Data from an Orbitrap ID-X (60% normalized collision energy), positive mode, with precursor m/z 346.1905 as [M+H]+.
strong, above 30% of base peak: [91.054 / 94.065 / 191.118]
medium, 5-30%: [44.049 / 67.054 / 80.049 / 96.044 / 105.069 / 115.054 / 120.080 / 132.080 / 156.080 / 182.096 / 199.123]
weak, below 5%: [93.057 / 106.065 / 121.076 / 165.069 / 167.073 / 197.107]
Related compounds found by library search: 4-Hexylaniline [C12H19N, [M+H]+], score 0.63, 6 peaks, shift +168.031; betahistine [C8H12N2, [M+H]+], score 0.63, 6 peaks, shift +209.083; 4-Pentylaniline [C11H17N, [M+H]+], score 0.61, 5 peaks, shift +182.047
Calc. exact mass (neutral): 345.1841
What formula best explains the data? C22H23N3O
For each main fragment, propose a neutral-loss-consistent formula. 199.123 C13H15N2+, 191.118 C11H15N2O+, 132.080 C9H10N+, 120.080 C8H10N+, 105.069 C8H9+, 94.065 C6H8N+, 91.054 C7H7+, 44.049 C2H6N+
Please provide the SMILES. Cc1ccc(NC(=O)N2CCn3cccc3C2c2ccccc2)cc1C
